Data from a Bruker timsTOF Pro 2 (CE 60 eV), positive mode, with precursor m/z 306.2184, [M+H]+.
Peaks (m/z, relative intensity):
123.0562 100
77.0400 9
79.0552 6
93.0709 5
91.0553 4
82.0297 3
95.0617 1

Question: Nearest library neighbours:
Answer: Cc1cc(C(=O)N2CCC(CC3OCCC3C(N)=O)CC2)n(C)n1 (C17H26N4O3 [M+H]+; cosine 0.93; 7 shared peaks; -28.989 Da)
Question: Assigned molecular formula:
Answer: C17H27N3O2
Question: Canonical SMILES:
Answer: CCOC1CC(NC(=O)c2cnn(C)c2C)C12CCCCC2
